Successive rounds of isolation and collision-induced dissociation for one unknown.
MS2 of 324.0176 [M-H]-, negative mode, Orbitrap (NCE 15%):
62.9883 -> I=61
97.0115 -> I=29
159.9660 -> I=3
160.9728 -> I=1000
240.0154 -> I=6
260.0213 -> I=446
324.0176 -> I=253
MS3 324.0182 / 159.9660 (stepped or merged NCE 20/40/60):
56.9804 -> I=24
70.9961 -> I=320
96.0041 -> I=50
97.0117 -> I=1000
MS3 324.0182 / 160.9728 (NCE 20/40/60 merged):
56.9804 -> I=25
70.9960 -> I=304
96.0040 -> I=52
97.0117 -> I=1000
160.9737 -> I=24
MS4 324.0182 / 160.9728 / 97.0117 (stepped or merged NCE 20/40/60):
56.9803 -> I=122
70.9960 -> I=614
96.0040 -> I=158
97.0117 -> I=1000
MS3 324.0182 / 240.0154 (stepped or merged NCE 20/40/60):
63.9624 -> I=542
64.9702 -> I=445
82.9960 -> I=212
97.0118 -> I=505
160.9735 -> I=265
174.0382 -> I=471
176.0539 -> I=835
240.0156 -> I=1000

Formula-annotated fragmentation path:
C11H12F2NO4S2-, minus C6H8F2NO2 gives C5H4O2S2-
C11H12F2NO4S2-, minus CH2F2O2 gives C10H10NO2S2-
Question: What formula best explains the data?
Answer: C11H13F2NO4S2
Question: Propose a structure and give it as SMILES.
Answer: N1(S(=O)(=O)c2sccc2C)CCC(C(=O)O)C(F)(F)C1
